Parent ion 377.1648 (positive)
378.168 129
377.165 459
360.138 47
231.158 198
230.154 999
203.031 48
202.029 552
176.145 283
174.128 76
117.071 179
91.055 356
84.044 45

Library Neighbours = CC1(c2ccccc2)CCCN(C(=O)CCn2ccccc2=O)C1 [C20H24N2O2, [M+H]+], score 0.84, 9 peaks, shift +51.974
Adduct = [M+H]+
Neutral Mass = 376.1569
Candidate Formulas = C18H22ClFN6 (-0.9 ppm), C18H24N4O3S (+1.6 ppm), C15H31ClFO5P (-1.7 ppm), C14H28F3N2O2PS (+3.7 ppm), C21H26FO3P (-7.5 ppm); 98 CHNOPSFCl formulas within 10 ppm
Formula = C18H24N4O3S
Diagnostic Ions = 91.055 = benzyl/tropylium
Smiles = NS(=O)(=O)c1cnn(CCC(=O)N2CCCC2CCc2ccccc2)c1
Instrument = Bruker timsTOF Pro 2
Collision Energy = stepped 20/40/60 eV
Ccs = 192.8
